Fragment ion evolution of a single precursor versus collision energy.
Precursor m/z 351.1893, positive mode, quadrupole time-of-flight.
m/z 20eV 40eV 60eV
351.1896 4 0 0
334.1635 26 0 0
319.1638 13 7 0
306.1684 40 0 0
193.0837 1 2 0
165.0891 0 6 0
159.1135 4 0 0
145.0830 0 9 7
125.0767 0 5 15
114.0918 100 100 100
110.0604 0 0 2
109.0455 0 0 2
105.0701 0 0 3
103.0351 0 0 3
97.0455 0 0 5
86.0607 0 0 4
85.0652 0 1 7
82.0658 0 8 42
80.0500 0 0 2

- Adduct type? [M+H]+
- Provide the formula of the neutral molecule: C16H25F3N2O3
- Proposed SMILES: C(N)(=O)C1(COC)CCCN1C(=O)CC1CCC(C(F)(F)F)CC1
